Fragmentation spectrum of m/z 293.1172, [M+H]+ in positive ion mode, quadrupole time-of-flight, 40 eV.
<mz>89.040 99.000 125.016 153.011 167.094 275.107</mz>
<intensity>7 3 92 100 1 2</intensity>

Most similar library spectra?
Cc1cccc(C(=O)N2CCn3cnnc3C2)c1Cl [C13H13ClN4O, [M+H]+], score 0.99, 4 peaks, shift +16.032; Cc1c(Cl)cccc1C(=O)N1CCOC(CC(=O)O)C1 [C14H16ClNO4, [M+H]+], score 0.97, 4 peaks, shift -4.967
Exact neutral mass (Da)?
292.1091
Candidate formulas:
C14H17ClN4O (+2.9 ppm), C9H17FN6O2S (-6.3 ppm), C9H17ClF4N4 (+7.3 ppm); 39 CHNOPSFCl formulas within 10 ppm
Q: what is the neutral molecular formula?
C14H17ClN4O
Parent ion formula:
C14H18ClN4O+
Label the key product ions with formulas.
153.011 C8H6ClO+; 125.016 C7H6Cl+; 89.040 C7H5+
In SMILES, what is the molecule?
Cc1c(Cl)cccc1C(=O)Nc1nc(C(C)C)nn1C
